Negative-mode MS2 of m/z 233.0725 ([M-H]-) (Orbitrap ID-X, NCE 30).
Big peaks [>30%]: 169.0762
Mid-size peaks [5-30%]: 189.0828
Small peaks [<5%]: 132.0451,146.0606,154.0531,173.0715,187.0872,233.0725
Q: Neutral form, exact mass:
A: 234.0805
Q: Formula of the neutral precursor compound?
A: C12H11FN2O2
Q: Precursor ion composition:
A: C12H10FN2O2-
Q: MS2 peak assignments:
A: 189.0828 C11H10FN2-, 173.0715 C10H9N2O-, 169.0762 C11H9N2-
Q: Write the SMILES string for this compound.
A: c1(C)cc(C)n(-c2ccc(C(=O)O)cc2F)n1
